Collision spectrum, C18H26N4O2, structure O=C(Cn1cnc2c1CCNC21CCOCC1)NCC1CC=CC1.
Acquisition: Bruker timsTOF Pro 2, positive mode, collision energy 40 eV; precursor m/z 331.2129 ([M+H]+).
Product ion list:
135.093 9 C8H11N2+
147.093 6 C9H11N2+
159.093 3 C10H11N2+
165.103 4 C9H13N2O+
175.087 2 C10H11N2O+
232.145 2 C13H18N3O+
272.176 100 C16H22N3O+
274.171 3 C16H22N2O2+
284.177 12 C17H22N3O+
286.174 3
301.204 3 C17H25N4O+
302.187 56 C17H24N3O2+
331.214 4 C18H27N4O2+
